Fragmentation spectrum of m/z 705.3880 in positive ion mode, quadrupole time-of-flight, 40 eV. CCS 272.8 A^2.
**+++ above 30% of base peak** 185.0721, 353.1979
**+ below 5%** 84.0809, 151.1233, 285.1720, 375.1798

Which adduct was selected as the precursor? [2M+H]+. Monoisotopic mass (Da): 352.1899. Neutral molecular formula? C20H24N4O2. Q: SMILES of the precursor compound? Cc1cnn(-c2ccc(C(=O)N3CCC(NC(=O)C4CC4)CC3)cc2)c1.
